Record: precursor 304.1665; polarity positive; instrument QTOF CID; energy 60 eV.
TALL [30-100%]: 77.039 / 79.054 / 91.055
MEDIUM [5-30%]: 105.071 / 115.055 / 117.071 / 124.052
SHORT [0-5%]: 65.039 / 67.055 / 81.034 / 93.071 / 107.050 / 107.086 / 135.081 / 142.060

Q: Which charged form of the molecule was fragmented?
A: [M+H]+
Q: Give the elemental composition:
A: C16H21N3O3
Q: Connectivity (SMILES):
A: CCOC(=O)c1cn(C)nc1NC(=O)C1C2C3CCC(C3)C12
Q: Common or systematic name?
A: ethyl 1-methyl-3-{tricyclo[3.2.1.0,2,4]octane-3-amido}-1H-pyrazole-4-carboxylate
